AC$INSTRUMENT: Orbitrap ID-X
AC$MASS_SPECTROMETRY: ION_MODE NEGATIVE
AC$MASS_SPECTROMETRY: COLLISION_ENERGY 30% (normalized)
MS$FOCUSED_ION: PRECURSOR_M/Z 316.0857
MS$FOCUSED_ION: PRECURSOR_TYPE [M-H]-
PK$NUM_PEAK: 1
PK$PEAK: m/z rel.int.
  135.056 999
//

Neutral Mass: 317.0931
Candidate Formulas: C15H16N3O3P (+0.2 ppm), C16H16ClN3O2 (-0.4 ppm), C10H17F2NO8 (+2.4 ppm), C12H14F3N5S (+2.4 ppm); 23 CHNOPSFCl formulas within 5 ppm
Formula: C16H16ClN3O2
Smiles: O=C(NCCn1cnc(C2CC2)cc1=O)c1ccc(Cl)cc1
